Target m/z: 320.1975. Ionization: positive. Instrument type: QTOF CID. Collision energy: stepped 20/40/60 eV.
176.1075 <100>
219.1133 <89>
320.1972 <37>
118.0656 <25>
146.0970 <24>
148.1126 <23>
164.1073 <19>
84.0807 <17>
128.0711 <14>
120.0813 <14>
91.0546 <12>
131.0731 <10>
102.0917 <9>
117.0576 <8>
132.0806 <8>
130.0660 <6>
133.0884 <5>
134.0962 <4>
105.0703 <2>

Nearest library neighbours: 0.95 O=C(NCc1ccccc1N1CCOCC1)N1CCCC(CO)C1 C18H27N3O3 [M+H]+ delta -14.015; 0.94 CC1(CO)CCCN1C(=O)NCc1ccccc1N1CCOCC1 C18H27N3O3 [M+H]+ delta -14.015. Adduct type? [M+H]+. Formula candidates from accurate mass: C17H25N3O3 (+2.0 ppm), C15H30NO4P (-3.2 ppm), C15H22FN7 (-5.8 ppm); 16 CHNOPSFCl formulas within 10 ppm. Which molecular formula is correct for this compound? C17H25N3O3. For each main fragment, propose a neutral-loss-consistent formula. 219.1133 C12H15N2O2+, 176.1075 C11H14NO+, 148.1126 C10H14N+, 146.0970 C10H12N+, 118.0656 C8H8N+. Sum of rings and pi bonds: 7. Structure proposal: O=C(NCc1ccccc1N1CCOCC1)N1CCCC(O)C1.
